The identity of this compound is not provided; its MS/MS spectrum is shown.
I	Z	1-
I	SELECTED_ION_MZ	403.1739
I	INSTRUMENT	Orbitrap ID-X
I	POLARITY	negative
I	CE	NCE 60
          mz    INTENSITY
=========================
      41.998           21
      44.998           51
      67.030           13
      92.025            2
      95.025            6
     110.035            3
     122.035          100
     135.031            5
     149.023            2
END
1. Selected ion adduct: [M+HCOO]-
2. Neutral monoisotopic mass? 358.1753
3. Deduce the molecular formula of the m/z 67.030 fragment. C3H3N2-
4. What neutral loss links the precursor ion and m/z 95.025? C14H20N4O4
5. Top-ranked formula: C17H22N6O3
6. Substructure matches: amide, lactam, pyrazole
7. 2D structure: O=C(Cn1ncn2nccc2c1=O)NC1CC(=O)N(C2CCCCC2)C1
